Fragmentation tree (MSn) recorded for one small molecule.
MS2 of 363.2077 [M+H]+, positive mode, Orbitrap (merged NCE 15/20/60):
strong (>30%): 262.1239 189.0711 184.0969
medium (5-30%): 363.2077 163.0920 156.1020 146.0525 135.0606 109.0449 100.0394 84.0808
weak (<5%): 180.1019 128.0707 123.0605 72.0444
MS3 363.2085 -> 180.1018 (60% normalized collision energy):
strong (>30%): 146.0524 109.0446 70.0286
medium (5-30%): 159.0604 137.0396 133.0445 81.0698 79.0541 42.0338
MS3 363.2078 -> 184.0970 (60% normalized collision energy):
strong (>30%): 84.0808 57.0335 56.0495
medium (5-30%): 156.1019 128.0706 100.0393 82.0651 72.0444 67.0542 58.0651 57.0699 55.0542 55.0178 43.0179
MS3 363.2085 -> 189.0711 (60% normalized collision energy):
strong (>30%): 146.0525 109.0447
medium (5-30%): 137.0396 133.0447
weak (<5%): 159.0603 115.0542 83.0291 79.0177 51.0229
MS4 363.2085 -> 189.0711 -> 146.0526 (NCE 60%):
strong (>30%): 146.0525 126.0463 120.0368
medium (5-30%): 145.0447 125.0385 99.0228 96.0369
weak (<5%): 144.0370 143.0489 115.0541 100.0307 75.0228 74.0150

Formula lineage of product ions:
C20H28FN2O3+ -(C10H14FNO)-> C10H14NO2+
C20H28FN2O3+ -(C11H14FN)-> C9H14NO3+
C20H28FN2O3+ -(C8H18N2O2)-> C12H10FO+ -(C2H3O)-> C10H7F+
{"formula": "C20H27FN2O3", "smiles": "CC1Cc2cc(F)ccc2C(C)N1C(=O)CCC(=O)N1CCC(O)CC1"}
